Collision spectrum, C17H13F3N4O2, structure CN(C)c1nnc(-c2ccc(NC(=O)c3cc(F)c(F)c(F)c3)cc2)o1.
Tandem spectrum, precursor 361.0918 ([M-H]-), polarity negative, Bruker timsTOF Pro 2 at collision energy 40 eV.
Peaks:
strong (>30%): 131.012 143.025 275.044
medium (5-30%): 111.006 158.036 212.032 229.072 289.048
